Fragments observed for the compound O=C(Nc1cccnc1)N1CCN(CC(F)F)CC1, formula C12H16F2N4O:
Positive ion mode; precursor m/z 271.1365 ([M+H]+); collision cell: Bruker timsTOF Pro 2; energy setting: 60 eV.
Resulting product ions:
66.035 (int. 28) | 78.035 (int. 132) | 79.042 (int. 24) | 88.056 (int. 24) C4H7FN+ | 93.046 (int. 84) | 94.029 (int. 56) C5H4NO+ | 108.062 (int. 23) C4H8F2N+ | 121.040 (int. 999) C6H5N2O+
Collision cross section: 167.6
